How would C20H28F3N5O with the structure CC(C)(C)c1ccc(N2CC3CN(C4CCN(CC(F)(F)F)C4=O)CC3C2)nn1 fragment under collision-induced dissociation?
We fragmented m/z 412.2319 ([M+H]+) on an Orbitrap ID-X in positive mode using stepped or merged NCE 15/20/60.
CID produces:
- 30-100%: 412.2317 [C20H29F3N5O+]
- 5-30%: 137.1069 [C8H13N2+]; 180.1492 [C10H18N3+]; 72.0804 [C4H10N+]; 164.1179 [C9H14N3+]; 209.0894 [C8H12F3N2O+]
- 0-5%: 165.1257 [C9H15N3+]; 218.1648 [C13H20N3+]
